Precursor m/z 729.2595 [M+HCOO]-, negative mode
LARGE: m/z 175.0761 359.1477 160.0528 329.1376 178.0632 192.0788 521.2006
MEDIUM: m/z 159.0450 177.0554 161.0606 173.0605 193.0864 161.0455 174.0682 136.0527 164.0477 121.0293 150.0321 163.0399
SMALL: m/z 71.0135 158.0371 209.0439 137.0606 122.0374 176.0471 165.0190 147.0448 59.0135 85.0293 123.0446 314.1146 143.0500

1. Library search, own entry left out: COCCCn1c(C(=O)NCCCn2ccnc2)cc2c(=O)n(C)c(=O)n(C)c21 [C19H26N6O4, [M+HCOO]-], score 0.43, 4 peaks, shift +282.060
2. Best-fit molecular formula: C32H44O16
3. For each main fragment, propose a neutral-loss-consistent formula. 359.1477 C20H23O6-; 329.1376 C19H21O5-; 178.0632 C10H10O3-; 175.0761 C11H11O2-; 160.0528 C10H8O2-
4. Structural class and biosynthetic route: Shikimates and Phenylpropanoids / Lignans
5. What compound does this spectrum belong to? Clemastanin B
6. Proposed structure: C1(CO)C(Cc2ccc(OC3OC(CO)C(O)C(O)C3O)c(OC)c2)COC1c1ccc(OC2OC(CO)C(O)C(O)C2O)c(OC)c1
7. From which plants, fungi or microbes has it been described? Sedum sarmentosum
8. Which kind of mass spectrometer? Orbitrap ID-X
9. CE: merged NCE 15/20/60
